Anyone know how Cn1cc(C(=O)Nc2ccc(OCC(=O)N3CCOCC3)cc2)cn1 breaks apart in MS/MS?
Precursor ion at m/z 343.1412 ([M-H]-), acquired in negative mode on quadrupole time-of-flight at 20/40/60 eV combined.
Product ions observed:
M/Z Abund
107.0386 30
134.0245 10
171.0563 6
199.0376 3
214.0625 25
215.0707 100
256.0744 5
343.1410 7
